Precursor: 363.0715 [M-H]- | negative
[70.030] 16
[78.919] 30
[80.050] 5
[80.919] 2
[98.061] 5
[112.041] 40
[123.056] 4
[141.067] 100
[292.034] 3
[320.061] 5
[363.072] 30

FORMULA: C17H21BrN2O2
FRAGMENTS: 141.067 C6H9N2O2-, 123.056 C6H7N2O-, 112.041 C5H6NO2-, 98.061 C5H8NO-, 80.050 C5H6N-, 78.919 Br-, 70.030 C3H4NO-
DIAGNOSTIC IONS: 78.919 = bromide
GROUPS: amide; lactam; benzene ring; aryl bromide
SMILES: CC1(C)Cc2c(Br)cccc2C1NC(=O)C1CCC(=O)NC1
INSTRUMENT: Bruker timsTOF Pro 2
COLLISION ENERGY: 40 eV
CCS: 179.9
